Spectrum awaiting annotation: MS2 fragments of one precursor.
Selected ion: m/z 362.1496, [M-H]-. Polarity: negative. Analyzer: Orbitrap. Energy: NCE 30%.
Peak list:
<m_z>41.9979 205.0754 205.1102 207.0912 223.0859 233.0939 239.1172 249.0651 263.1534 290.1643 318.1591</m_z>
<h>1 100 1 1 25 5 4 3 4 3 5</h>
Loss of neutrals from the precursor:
CO2 (carbon dioxide) to 318.1591
What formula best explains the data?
C21H21N3O3
So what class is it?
Organic acids and derivatives > Carboxylic acids and derivatives > Amino acids, peptides, and analogues
Identify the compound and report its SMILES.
CC(C)CC(NC(=O)c1cc(-c2ccccn2)nc2ccccc12)C(=O)O
